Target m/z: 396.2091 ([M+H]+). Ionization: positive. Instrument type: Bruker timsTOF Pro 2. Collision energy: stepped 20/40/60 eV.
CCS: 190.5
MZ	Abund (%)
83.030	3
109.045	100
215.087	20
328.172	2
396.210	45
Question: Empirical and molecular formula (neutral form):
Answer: C23H26FN3O2
Question: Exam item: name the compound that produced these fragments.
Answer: rac-(1R,2R)-2-[({4-[(2-fluorophenyl)methoxy]phenyl}methyl)amino]-4-[(1H-imidazol-1-yl)methyl]cyclopentan-1-ol
Question: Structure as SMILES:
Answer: OC1CC(Cn2ccnc2)CC1NCc1ccc(OCc2ccccc2F)cc1
